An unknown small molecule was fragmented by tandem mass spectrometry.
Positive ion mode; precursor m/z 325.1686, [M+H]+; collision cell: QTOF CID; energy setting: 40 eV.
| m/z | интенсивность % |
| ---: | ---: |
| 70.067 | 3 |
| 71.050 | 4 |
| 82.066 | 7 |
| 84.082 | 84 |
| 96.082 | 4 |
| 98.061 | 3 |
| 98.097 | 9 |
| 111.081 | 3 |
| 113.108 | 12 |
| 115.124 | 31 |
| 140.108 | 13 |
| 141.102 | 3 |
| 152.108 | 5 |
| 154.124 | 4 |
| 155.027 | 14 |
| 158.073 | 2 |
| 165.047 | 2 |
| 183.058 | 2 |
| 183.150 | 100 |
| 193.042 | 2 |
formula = C17H25ClN2O2
smiles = CNCC1CCN(C(=O)CCCOc2ccc(Cl)c(C)c2)C1
